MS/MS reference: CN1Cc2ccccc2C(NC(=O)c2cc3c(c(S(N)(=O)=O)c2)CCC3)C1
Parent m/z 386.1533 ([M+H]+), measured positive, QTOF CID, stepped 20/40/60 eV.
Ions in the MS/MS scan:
386.1549;849 [C20H24N3O3S+] 146.0970;1000 [C10H12N+] 144.0818;917 [C10H10N+] 131.0737;82 [C9H9N+] 130.0660;61 [C9H8N+] 115.0550;24 [C9H7+] 105.0707;90 [C8H9+] 103.0549;40 [C8H7+]
